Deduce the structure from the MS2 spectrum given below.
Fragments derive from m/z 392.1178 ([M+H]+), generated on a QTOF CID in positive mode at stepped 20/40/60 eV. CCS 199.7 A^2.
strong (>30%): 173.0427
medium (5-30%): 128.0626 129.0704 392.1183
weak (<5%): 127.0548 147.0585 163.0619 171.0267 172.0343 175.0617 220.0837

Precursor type [M+H]+; M(neutral) = 392.1178 - 1.0073 = 391.1105 Da.
Got 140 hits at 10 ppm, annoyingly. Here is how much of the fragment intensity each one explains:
C14H16F3N5O5 +0.4 ppm, 100%
C20H17N5O2S +0.6 ppm, 100%
C15H20F3N5S2 -1.8 ppm, 100%
Fragment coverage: C20H17N5O2S equals C14H16F3N5O5. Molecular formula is C20H17N5O2S (+0.6 ppm, RDBE 15).
How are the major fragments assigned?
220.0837 C9H10N5O2+, loss of C11H8S
173.0427 C11H9S+, loss of C9H9N5O2
172.0343 C11H8S+, loss of C9H10N5O2
171.0267 C11H7S+, loss of C9H11N5O2
163.0619 C7H7N4O+, loss of C13H11NOS
Fragment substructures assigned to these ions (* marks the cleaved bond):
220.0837 *NC(=O)COc1ccc(-n2cnnn2)cc1
173.0427 *C(c1ccccc1)c1cccs1
172.0343 *C(c1ccccc1)c1cccs1
171.0267 *C(c1ccccc1)c1cccs1
Solution: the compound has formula C20H17N5O2S and SMILES O=C(COc1ccc(-n2cnnn2)cc1)NC(c1ccccc1)c1cccs1.
